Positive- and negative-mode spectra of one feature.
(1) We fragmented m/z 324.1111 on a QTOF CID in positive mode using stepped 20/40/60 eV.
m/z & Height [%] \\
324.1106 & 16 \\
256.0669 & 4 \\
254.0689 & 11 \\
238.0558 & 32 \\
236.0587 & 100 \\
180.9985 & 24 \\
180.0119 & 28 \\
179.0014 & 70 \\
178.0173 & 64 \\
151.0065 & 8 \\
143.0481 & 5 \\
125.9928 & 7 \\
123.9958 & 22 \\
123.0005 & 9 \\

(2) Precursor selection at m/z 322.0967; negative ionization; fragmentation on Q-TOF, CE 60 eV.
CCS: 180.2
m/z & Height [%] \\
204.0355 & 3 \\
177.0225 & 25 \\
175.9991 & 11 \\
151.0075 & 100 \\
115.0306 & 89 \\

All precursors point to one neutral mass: 323.1038 from 324.1111 as [M+H]+; 323.1040 from 322.0967 as [M-H]-.
Formula	C15H18ClN3O3
Fragments	from the [M-H]- precursor, 151.0075 C7H4ClN2-; 115.0306 C7H3N2-
Smiles	CC(COC1CCOC1)NC(=O)c1n[nH]c2ccc(Cl)cc12
